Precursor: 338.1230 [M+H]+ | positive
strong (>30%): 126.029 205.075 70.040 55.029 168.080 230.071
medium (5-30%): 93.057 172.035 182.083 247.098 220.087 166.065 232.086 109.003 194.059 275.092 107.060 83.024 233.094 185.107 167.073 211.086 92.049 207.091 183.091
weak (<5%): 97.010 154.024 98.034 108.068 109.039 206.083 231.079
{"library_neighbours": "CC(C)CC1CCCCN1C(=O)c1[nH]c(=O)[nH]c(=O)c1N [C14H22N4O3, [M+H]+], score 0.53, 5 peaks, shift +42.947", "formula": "C17H15N5O3", "precursor_ion": "C17H16N5O3+", "fragments": "168.080 C12H10N+; 126.029 C4H4N3O2+; 93.057 C6H7N+", "smiles": "Nc1c(C(=O)Nc2ccccc2Nc2ccccc2)[nH]c(=O)[nH]c1=O", "name": "5-amino-2,6-dioxo-N-[2-(phenylamino)phenyl]-1,2,3,6-tetrahydropyrimidine-4-carboxamide", "instrument": "Orbitrap ID-X", "collision_energy": "60% (normalized)"}
